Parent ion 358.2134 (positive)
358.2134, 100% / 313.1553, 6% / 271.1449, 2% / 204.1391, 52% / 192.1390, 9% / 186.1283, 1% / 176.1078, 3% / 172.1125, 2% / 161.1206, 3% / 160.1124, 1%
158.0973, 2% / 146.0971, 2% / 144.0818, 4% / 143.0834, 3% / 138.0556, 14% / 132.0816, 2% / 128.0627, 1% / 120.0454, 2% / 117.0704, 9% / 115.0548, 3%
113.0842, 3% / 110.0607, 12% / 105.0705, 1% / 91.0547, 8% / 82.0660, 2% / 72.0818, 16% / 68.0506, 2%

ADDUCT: [M+H]+
FORMULA: C20H27N3O3
DIAGNOSTIC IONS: 91.0547 = benzyl/tropylium
GROUPS: amide; tertiary amine; benzene ring; morpholine
SMILES: c1cccc(C2C(CNC(=O)Cc3c(C)noc3C)OCCN2CC)c1
INSTRUMENT: Bruker timsTOF Pro 2
COLLISION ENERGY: stepped 20/40/60 eV
CCS: 178.0
